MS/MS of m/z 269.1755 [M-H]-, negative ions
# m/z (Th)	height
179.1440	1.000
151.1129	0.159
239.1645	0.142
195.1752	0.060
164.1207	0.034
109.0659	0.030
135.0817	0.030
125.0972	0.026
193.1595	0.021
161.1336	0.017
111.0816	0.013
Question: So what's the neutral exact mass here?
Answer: 270.1831
Question: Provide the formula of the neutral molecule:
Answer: C15H26O4
Question: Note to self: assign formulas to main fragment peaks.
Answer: 239.1645 C14H23O3-, 179.1440 C12H19O-, 151.1129 C10H15O-
Question: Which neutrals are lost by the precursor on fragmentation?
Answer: CH2O (formaldehyde) to 239.1645
Question: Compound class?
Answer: Lipids and lipid-like molecules > Prenol lipids > Monoterpenoids
Question: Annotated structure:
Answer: CC1CCC2C(C)(C)CC(C)(CO)C2(O)C1C(=O)O
Question: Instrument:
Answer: Orbitrap ID-X
Question: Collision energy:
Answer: NCE 60%
